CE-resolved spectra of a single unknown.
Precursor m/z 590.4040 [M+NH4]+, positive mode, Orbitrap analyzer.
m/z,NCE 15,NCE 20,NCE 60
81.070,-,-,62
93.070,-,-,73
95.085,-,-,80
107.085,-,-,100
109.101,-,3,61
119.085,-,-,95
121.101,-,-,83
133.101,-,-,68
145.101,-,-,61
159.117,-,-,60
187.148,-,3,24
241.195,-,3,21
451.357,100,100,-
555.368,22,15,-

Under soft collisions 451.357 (C31H47O2+) leads; under hard collisions 107.085 (C8H11+) leads.
1. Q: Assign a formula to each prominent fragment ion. 555.368 C34H51O6+; 451.357 C31H47O2+; 241.195 C18H25+; 187.148 C14H19+; 159.117 C12H15+; 145.101 C11H13+; 133.101 C10H13+; 121.101 C9H13+
2. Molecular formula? C34H52O7
3. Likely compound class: Lipids and lipid-like molecules > Prenol lipids > Triterpenoids
4. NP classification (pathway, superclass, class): Terpenoids; Triterpenoids; Lanostane, Tirucallane and Euphane triterpenoids
5. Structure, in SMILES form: C=C(CCC(C)C1CCC2(C)C3=C(CC(O)C12C)C1(C)CCC(OC(=O)CC(=O)O)C(C)(C)C1CC3)C(C)C(=O)O
6. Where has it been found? Piptoporus betulinus
